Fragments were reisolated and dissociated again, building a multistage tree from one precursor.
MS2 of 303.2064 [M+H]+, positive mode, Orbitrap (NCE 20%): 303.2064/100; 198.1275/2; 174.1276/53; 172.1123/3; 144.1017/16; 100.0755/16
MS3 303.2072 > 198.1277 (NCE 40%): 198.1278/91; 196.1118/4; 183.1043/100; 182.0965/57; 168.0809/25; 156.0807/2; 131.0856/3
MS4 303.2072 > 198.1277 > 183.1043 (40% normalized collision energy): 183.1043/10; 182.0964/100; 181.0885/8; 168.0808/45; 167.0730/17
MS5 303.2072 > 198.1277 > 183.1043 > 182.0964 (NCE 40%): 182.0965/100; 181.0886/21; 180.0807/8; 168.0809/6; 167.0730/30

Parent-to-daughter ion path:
C18H27N2O2+ -(C4H11NO2)-> C14H16N+ -(CH3)-> C13H13N+ -(H)-> C13H12N+
1. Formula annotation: C18H26N2O2
2. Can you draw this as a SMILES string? Cc1ccc2c(c1)c(C)c(C)n2CC(O)CN1CCOCC1
3. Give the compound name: 1-(4-morpholinyl)-3-(2,3,5-trimethyl-1H-indol-1-yl)-2-propanol
